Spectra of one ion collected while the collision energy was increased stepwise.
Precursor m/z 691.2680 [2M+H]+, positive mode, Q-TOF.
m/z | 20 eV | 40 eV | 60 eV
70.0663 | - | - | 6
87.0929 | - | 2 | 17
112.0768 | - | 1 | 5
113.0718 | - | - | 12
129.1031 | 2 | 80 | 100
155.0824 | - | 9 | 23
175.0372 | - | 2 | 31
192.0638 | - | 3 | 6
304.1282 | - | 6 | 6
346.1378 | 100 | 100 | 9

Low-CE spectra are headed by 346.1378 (C15H19F3N3O3+); high-CE spectra are headed by 129.1031 (C6H13N2O+).
fragments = 346.1378 C15H19F3N3O3+, 129.1031 C6H13N2O+, 113.0718 C5H9N2O+, 87.0929 C4H11N2+
formula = C15H18F3N3O3
smiles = CC(=O)N1CCC(NC(=O)NCc2cccc(OC(F)(F)F)c2)C1
name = 3-[(3R)-1-acetylpyrrolidin-3-yl]-1-{[3-(trifluoromethoxy)phenyl]methyl}urea
